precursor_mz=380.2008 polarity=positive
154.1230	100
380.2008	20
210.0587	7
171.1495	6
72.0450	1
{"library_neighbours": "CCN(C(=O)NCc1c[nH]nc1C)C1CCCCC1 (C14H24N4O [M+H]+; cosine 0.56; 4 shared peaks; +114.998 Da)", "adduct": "[M+H]+", "candidate_formulas": "C19H26F5NO (+0.2 ppm), C19H29N3O3S (+1.5 ppm), C18H34ClNO3S (-3.3 ppm), C19H32ClF2NS (+6.1 ppm), C10H28F2N7O4P (+7.1 ppm); 55 CHNOPSFCl formulas within 10 ppm", "formula": "C19H29N3O3S", "smiles": "CN(C)C(=O)C1CCCC(NC2CCCc3ccc(S(N)(=O)=O)cc32)C1", "instrument": "Bruker timsTOF Pro 2", "collision_energy": "20 eV", "ccs": "196.2"}
